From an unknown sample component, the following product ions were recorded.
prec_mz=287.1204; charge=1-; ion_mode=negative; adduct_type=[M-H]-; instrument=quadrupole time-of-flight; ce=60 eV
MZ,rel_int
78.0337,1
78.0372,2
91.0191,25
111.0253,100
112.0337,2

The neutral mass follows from [M-H]- as 287.1204 + 1.0073 = 288.1277 Da.
27 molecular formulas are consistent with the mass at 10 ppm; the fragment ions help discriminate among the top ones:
C16H17FN2O2 +0.9 ppm, 100%
C13H18F2N2O3 -3.0 ppm, 100%
C9H14F2N8O +6.3 ppm, 100%
C16H20N2OS -6.8 ppm, 100%
No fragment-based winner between C16H17FN2O2 and C13H18F2N2O3; C16H17FN2O2 is assigned (+0.9 ppm, RDBE 9).
Given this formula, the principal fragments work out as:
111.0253 C6H4FO-, loss of C10H12N2O
91.0191 C6H3O-, loss of C10H13FN2O
Explained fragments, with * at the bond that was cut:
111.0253 *Oc1cccc(F)c1
91.0191 *Oc1cccc(*)c1
The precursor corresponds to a C16H17FN2O2 species with structure CC(Oc1cccc(F)c1)C(=O)NC(C)c1ccncc1.
